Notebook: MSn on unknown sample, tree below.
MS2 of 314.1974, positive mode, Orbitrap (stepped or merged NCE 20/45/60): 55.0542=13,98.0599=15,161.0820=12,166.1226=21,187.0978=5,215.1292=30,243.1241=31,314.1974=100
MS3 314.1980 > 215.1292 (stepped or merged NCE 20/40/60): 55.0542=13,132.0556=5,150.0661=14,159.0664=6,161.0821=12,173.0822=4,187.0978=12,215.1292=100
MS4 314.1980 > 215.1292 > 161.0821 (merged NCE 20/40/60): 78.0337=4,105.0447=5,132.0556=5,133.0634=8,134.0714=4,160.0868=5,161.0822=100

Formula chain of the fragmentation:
C17H24N5O+ -(C5H9NO)-> C12H15N4+ -(C4H6)-> C8H9N4+
{"adduct": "[M+H]+", "formula": "C17H23N5O", "smiles": "Cn1ncc2c(N3CCC(C(=O)N4CCCC4)CC3)ccnc21"}
